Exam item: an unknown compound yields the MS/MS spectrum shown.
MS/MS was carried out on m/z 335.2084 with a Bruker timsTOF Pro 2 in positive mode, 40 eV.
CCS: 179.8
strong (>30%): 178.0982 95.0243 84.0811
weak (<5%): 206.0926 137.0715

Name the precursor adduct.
[M+H]+
Calculate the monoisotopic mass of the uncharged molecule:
334.2005
State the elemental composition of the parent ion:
C17H27N4O3+
Exercise: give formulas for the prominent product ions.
178.0982 C9H12N3O+; 137.0715 C7H9N2O+; 95.0243 C4H3N2O+; 84.0811 C5H10N+
Fragment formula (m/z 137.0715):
C7H9N2O+
Which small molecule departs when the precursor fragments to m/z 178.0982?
C8H15NO2
Anything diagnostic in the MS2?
84.0811 = tetrahydropyridinium (piperidine type)
Give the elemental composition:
C17H26N4O3
Rings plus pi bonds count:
7
Functional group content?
amide, piperidine, morpholine, pyrazole
Propose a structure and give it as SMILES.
O1CCN(C(=O)C2CCCCN2C(=O)c2ccnn2C(C)C)CC1
